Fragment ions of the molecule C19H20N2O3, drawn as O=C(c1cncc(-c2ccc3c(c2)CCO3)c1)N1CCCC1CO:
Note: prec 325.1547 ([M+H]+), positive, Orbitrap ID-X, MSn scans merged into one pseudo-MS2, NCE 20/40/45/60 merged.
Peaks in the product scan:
<m_z>226.0863 198.0913 325.1547 214.0863 128.0620 171.0804 196.0756 152.0620</m_z>
<relInt>1.00 0.40 0.37 0.24 0.21 0.17 0.17 0.11</relInt>
<annotation>"C14H12NO2+" "C13H12NO+" "C19H21N2O3+" "" "" "" "C13H10NO+" "C12H8+"</annotation>
